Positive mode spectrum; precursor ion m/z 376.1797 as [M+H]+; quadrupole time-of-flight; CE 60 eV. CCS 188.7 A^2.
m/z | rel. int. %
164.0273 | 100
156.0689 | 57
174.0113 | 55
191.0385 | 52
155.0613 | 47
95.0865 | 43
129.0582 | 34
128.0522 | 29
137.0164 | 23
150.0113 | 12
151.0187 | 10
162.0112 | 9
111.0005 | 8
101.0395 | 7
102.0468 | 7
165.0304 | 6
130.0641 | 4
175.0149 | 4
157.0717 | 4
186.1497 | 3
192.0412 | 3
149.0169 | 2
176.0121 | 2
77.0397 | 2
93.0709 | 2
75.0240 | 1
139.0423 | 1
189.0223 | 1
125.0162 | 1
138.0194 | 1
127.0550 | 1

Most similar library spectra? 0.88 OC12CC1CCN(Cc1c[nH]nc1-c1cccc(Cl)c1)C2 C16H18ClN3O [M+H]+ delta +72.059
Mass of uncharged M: 375.1714
What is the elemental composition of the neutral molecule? C20H26ClN3O2
Determine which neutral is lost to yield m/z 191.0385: C10H19NO2
Rings/DBs: 9
Deduced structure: CCN(Cc1c[nH]nc1-c1cccc(Cl)c1)CC1CCC(C(=O)O)CC1
